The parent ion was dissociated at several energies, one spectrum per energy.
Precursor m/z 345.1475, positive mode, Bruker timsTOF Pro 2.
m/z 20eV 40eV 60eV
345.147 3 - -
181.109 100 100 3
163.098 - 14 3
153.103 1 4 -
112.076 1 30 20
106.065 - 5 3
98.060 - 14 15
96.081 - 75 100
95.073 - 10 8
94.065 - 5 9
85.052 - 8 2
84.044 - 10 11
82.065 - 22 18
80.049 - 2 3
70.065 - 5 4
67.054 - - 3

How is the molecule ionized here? [M+H]+
Deduce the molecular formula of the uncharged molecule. C16H17FN6O2
What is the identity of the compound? 1-{[3-(2-fluorophenyl)-1,2,4-oxadiazol-5-yl]methyl}-3-[(1H-1,2,3-triazol-1-yl)methyl]pyrrolidin-3-ol
Assigned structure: OC1(Cn2ccnn2)CCN(Cc2nc(-c3ccccc3F)no2)C1
